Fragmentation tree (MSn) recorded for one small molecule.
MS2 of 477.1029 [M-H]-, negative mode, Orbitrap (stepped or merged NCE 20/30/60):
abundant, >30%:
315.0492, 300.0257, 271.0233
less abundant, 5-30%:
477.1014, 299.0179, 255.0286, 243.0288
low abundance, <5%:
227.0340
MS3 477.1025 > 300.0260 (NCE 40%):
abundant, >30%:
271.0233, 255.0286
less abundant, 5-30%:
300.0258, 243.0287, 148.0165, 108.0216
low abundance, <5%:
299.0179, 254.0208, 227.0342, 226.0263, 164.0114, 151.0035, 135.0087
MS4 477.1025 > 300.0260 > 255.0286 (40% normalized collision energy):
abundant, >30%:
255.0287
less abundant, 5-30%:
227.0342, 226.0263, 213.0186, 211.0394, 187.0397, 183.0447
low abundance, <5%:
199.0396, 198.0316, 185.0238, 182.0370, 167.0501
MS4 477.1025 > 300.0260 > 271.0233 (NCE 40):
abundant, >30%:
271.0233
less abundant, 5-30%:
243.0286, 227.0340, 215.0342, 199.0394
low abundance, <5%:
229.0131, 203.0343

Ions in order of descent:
C22H21O12- -(C7H13O5)-> C15H8O7- -(CHO2)-> C14H7O5-
C22H21O12- -(C7H13O5)-> C15H8O7- -(CHO)-> C14H7O6-
Formula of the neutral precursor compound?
C22H22O12
Canonical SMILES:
COc1c(-c2ccc(O)c(OC3OC(CO)C(O)C(O)C3O)c2)oc2cc(O)cc(O)c2c1=O
